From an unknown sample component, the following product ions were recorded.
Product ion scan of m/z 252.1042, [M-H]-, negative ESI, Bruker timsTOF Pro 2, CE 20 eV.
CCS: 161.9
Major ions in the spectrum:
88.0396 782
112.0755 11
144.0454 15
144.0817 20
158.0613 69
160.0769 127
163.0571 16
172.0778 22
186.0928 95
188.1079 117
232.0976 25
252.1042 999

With [M-H]- as the ion type, we get M = 252.1042 + 1.0073 = 253.1115.
Candidates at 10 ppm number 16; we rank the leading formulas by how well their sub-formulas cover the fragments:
C13H16FNO3 +0.2 ppm, 100%
C6H16FN7OS -2.5 ppm, 100%
C8H17ClFN5O +3.6 ppm, 100%
C7H17FN5O2P +4.3 ppm, 100%
C6H13F2N7O2 +6.3 ppm, 100%
On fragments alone C13H16FNO3 and C6H13F2N7O2 are a draw. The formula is C13H16FNO3 (+0.2 ppm, RDBE 6).
Fragments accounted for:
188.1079 C12H14NO-, loss of CHFO2
186.0928 C12H12NO-, loss of CH3FO2
160.0769 C10H10NO-, loss of C3H5FO2
158.0613 C10H8NO-, loss of C3H7FO2
88.0396 C3H6NO2-, loss of C10H9FO
Give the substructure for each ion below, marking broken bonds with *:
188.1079 *c1ccccc1CC(C)C(=O)NC(*)C
186.0928 *c1ccccc1CC(C)C(=O)NC(*)C
160.0769 *NC(=O)C(C)Cc1ccccc1*
158.0613 *NC(=O)C(C)Cc1ccccc1*
Verdict: CC(Cc1ccccc1F)C(=O)NC(C)C(=O)O (formula C13H16FNO3).
